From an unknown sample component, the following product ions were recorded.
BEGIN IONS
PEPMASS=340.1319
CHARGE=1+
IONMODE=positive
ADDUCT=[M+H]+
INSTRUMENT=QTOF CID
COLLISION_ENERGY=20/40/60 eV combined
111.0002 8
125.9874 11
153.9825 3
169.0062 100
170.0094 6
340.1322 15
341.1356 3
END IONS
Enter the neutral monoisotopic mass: 339.1237
Loss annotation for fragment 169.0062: C9H17NO2
From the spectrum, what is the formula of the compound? C17H22ClNO4
Total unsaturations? 7
Identify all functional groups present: ester, amide, methoxy, benzene ring, piperidine, aryl chloride
Candidate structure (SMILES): CCOC(=O)CC1CCN(C(=O)c2ccc(Cl)cc2OC)CC1
Which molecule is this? ethyl 2-[1-(4-chloro-2-methoxybenzoyl)piperidin-4-yl]acetate
